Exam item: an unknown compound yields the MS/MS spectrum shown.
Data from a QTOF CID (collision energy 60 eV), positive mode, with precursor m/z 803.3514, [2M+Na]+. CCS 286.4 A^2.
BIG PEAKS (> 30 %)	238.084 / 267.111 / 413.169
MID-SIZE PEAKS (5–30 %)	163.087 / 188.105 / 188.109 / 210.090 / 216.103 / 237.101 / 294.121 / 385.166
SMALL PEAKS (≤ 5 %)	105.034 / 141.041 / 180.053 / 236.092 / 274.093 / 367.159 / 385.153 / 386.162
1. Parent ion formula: C42H44N12NaO4+
2. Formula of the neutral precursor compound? C21H22N6O2
3. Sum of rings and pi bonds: 14
4. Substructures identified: amide, benzene ring, piperidine
5. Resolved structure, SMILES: O=C(NCc1nnnn1-c1ccccc1)C1CCCCN1C(=O)c1ccccc1
